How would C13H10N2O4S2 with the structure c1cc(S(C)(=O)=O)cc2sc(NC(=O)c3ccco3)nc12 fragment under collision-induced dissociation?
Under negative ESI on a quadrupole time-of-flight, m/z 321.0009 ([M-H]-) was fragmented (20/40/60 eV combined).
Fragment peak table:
135.0201 14
147.0024 2
148.0103 7
162.9975 3
225.9881 3
226.9959 3
242.0165 80
321.0016 100
